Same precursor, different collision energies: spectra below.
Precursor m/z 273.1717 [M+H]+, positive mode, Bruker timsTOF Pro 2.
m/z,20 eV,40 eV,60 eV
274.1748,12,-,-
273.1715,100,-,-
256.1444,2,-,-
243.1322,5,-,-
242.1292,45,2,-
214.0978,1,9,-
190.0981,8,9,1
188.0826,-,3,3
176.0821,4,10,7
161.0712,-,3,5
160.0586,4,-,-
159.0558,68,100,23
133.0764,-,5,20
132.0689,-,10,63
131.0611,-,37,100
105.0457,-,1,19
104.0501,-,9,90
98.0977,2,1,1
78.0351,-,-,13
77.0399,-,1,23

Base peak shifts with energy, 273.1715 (C15H21N4O+) first, then 131.0611 (C8H7N2+) at the top of the ramp.
1. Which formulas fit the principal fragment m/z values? 242.1292 C14H16N3O+, 159.0558 C9H7N2O+, 133.0764 C8H9N2+, 132.0689 C8H8N2+, 131.0611 C8H7N2+, 105.0457 C6H5N2+, 104.0501 C7H6N+, 78.0351 C5H4N+
2. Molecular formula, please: C15H20N4O
3. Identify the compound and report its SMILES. Cc1cn2ccc(C(=O)N(C)C3(CN)CCC3)cc2n1
4. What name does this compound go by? N-[1-(aminomethyl)cyclobutyl]-N,2-dimethylimidazo[1,2-a]pyridine-7-carboxamide
